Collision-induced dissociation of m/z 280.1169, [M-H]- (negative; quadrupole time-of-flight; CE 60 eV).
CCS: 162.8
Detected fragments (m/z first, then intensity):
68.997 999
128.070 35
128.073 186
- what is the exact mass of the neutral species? 281.1239
- Give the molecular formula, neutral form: C12H18F3NO3
- Precursor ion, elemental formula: C12H17F3NO3-
- Formula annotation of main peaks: 128.073 C6H10NO2-; 68.997 CF3-
- Putative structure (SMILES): CC(C)(CC(=O)N1CCCC1CC(=O)O)C(F)(F)F
